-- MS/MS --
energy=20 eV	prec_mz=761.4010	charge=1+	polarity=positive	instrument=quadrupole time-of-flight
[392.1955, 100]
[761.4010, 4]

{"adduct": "[2M+Na]+", "neutral_mass": "369.2052", "formula": "C21H27N3O3"}
